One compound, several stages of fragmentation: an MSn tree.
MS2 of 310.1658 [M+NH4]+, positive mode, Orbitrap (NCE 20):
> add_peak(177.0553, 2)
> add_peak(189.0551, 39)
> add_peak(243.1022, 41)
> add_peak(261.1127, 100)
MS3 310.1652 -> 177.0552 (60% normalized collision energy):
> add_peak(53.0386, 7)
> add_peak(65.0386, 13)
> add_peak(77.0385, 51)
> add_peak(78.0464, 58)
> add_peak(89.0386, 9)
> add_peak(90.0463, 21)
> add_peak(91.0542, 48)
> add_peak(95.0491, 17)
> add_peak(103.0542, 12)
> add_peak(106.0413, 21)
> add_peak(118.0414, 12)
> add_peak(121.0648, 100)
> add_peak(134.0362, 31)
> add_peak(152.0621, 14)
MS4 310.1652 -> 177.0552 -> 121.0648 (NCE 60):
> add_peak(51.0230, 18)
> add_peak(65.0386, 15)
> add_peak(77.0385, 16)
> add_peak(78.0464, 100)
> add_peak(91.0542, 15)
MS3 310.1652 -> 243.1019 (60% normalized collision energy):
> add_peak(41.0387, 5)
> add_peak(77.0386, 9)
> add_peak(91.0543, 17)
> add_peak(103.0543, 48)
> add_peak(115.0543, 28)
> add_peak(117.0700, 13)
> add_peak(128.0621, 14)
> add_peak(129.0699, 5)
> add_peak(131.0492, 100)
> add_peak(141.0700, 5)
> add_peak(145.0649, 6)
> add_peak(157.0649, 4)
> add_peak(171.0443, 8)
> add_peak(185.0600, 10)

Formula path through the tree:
C16H24NO5+ -(C6H15NO2)-> C10H9O3+ -(C2O2)-> C8H9O+
C16H24NO5+ -(CH9NO2)-> C15H15O3+
Suggest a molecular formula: C16H20O5
Enter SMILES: OC(Cc1c(OC)ccc2ccc(=O)oc12)C(C)(C)OC
So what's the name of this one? 8-(2-hydroxy-3-methoxy-3-methylbutyl)-7-methoxychromen-2-one
Biological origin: Murraya paniculata
